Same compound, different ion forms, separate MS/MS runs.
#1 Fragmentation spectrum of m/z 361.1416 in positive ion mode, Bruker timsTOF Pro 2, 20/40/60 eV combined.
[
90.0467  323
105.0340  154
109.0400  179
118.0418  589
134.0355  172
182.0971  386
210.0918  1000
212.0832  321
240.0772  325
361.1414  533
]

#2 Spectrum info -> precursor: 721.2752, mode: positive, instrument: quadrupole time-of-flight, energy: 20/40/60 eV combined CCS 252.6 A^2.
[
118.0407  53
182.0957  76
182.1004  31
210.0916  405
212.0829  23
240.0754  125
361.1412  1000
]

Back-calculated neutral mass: 360.1343 from 361.1416 as [M+H]+, 360.1340 from 721.2752 as [2M+H]+.
Question: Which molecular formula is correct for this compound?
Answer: C19H16N6O2
Question: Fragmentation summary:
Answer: from the [2M+H]+ precursor, 361.1412 C19H17N6O2+; 210.0916 C14H12NO+; 182.0957 C13H12N+
Question: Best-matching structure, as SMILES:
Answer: Cn1ncc2c(=O)n(Cc3ccc(C(=O)Nc4ccccc4)cc3)nnc21
